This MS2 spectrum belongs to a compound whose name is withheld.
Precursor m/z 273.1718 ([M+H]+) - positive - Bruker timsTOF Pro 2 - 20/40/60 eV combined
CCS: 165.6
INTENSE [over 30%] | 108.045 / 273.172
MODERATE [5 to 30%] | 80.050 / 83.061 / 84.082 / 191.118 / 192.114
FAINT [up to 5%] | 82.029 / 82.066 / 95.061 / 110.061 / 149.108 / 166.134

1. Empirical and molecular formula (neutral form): C15H20N4O
2. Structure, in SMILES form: Cc1c[nH]cc1C(=O)N1CCCCC1c1ccnn1C
